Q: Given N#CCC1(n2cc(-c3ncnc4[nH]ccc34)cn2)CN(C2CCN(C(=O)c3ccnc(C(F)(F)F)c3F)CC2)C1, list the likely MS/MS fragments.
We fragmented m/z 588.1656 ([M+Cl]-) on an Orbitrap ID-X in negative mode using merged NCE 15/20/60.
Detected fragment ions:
```text
588.170/14
552.187/89 C26H22F4N9O-
184.062/100 C9H6N5-
157.052/46 C8H5N4-
```
